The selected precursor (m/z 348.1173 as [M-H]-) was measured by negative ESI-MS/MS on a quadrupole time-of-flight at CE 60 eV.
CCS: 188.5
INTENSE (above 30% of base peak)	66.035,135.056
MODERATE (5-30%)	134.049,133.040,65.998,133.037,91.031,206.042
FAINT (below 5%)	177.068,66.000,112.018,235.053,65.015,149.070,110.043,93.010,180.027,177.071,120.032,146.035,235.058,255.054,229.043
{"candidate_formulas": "C17H17F2N3O3 (+2.2 ppm), C22H20ClNO (+3.5 ppm), C9H25Cl2N7OS (+7.9 ppm); 75 CHNOPSFCl formulas within 10 ppm", "formula": "C17H17F2N3O3", "fragments": "135.056 C7H7N2O-, 134.049 C7H6N2O-, 133.040 C7H5N2O-, 91.031 C5H3N2-", "rdbe": "10", "smiles": "COCC(NC(=O)c1cc(=O)[nH]c(C2CC2)n1)c1ccc(F)c(F)c1"}
